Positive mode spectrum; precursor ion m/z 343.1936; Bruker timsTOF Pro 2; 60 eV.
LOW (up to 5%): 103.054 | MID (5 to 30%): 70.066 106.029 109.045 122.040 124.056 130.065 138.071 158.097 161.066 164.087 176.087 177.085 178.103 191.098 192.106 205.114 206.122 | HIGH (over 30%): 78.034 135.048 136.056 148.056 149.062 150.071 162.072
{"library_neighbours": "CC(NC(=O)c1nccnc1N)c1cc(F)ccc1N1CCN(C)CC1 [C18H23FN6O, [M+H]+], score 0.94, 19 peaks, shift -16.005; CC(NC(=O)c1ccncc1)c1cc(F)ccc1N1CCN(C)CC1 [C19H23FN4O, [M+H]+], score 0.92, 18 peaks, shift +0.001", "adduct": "[M+H]+", "formula": "C19H23FN4O", "precursor_ion": "C19H24FN4O+", "fragments": "162.072 C10H9FN+, 149.062 C9H8FN+, 148.056 C9H7FN+", "smiles": "CC(NC(=O)c1ccccn1)c1cc(F)ccc1N1CCN(C)CC1"}
